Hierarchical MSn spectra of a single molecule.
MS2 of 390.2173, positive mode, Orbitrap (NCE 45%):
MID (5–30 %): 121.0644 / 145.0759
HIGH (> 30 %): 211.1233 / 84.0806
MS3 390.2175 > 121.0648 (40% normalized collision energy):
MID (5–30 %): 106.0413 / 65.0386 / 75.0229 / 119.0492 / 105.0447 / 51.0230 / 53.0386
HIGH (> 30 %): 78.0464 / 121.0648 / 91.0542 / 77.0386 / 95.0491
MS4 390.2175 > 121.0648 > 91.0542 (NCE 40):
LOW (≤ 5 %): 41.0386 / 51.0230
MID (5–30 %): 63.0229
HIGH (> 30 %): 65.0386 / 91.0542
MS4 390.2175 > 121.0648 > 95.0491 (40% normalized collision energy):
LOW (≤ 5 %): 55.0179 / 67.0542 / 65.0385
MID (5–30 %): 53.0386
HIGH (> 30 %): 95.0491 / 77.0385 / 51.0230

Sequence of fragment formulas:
C24H28N3O2+ -(C16H19N3O)-> C8H9O+ -(CH2O)-> C7H7+
C24H28N3O2+ -(C16H19N3O)-> C8H9O+ -(C2H2)-> C6H7O+
Adduct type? [M+H]+. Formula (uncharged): C24H27N3O2. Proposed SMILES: COc1ccc(CCC(=O)N(c2nccc3ccccc23)C2CCCNC2)cc1. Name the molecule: R-IMPP.
